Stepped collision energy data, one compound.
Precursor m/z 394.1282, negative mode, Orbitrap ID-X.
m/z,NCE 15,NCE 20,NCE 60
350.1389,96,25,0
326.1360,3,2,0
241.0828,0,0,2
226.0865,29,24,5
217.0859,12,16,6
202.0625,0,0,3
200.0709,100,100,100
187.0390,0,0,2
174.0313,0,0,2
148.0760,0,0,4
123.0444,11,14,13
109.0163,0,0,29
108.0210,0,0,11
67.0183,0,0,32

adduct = [M-H]-
fragments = 350.1389 C21H20NO4-; 226.0865 C14H12NO2-; 217.0859 C13H13O3-; 200.0709 C12H10NO2-; 109.0163 C5H3NO2-
formula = C22H21NO6
name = 2-[3-(7-METHOXY-4-METHYL-2-OXO-2H-CHROMEN-3-YL)PROPANAMIDO]-2-PHENYLACETIC ACID
smiles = c1ccc(C(NC(=O)CCc2c(C)c3ccc(OC)cc3oc2=O)C(=O)O)cc1
